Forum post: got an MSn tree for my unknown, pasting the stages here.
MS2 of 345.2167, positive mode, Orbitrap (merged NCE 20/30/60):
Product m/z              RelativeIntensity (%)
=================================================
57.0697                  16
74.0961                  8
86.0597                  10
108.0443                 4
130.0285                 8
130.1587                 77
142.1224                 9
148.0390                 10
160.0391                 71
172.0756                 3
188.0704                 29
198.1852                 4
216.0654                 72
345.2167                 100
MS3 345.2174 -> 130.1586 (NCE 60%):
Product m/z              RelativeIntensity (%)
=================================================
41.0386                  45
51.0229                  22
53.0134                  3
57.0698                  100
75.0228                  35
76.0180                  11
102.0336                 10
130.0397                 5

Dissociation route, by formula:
C20H29N2O3+ -(C12H9NO3)-> C8H20N+
Which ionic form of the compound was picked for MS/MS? [M+H]+
Chemical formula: C20H28N2O3
What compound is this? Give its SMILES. CC(C)CN(CC(C)C)C(=O)CCCN1C(=O)c2ccccc2C1=O
